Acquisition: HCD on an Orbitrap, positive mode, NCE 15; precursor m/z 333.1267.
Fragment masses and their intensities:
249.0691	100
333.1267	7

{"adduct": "[M+H]+", "formula": "C17H20N2O3S", "groups": "amide, methoxy, benzene ring, thiophene", "smiles": "C(CC)CC(=O)Nc1ccc(NC(=O)c2cccs2)cc1OC"}
